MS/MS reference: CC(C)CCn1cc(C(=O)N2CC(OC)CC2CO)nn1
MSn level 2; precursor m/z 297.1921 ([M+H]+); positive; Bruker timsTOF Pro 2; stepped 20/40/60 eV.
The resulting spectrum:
abundant (above 30% of base peak): 80.0500, 82.0656, 100.0396, 114.0918, 140.1076, 182.0821, 269.1866, 279.1830, 297.1932 | less abundant (5-30%): 142.0867, 199.1084, 213.1240
Collision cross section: 174.6
